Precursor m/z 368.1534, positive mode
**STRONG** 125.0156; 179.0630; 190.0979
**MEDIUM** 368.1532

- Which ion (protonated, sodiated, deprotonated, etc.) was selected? [M+H]+
- Anyone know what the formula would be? C21H22ClN3O
- Main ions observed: 190.0979 C10H12N3O+, 179.0630 C11H12Cl+, 125.0156 C7H6Cl+
- Characteristic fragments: 125.0156 = chlorobenzyl
- Groups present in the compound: secondary amine, benzene ring, pyridine, pyrimidine, aryl chloride
- Structural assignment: c1cc(Cl)ccc1C(NCc1cc(=O)n2cccc(C)c2n1)C1CCC1
- Instrument: Bruker timsTOF Pro 2
- Energy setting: 20 eV
- Collision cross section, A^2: 182.1
